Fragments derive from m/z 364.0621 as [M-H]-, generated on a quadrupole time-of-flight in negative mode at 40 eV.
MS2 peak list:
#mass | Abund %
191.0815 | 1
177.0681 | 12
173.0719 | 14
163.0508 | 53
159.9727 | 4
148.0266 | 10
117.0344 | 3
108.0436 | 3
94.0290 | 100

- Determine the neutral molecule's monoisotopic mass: 365.0698
- Best-matching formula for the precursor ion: C17H16Cl2N3O2-
- Interpreted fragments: 173.0719 C10H9N2O-, 163.0508 C8H7N2O2-, 94.0290 C5H4NO-
- Which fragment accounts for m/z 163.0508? C8H7N2O2-
- The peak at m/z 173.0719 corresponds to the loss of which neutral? C7H7Cl2NO
- Which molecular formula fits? C17H17Cl2N3O2
- What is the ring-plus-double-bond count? 10
- List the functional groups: amide; aniline nitrogen; benzene ring; pyridine; piperazine; aryl chloride
- Structure, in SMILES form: CC1CN(c2cc(Cl)ccc2Cl)CCN1C(=O)c1cccc(=O)[nH]1
